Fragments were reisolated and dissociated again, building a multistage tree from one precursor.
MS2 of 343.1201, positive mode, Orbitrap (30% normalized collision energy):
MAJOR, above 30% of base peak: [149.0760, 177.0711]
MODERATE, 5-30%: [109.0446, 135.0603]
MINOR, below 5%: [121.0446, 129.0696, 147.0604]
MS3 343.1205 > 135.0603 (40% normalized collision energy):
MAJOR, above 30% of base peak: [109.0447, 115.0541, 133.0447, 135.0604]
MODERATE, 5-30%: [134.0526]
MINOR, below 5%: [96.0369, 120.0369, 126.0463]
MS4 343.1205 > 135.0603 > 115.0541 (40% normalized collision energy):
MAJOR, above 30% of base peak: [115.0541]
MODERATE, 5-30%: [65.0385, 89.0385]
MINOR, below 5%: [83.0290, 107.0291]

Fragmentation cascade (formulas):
C17H16FN4O3+ -(C8H8N4O3)-> C9H8F+ -(FH)-> C9H7+
Precursor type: [M+H]+. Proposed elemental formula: C17H15FN4O3. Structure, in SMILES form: Cn1cc(-c2noc(C3(Cc4ccc(F)cc4)CC3)n2)c(=O)[nH]c1=O.
